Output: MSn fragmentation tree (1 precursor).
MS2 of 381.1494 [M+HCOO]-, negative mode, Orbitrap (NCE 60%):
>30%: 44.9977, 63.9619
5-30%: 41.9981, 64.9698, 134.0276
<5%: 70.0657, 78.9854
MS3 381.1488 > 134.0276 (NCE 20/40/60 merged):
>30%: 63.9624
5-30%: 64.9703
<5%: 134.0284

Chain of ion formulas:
C18H25N2O5S- -(C14H17NO3)-> C4H8NO2S-
Q: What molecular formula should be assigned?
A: C17H24N2O3S
Q: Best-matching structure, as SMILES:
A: O=C(NC(c1ccccc1)C1CCCC1)N1CCS(=O)(=O)CC1
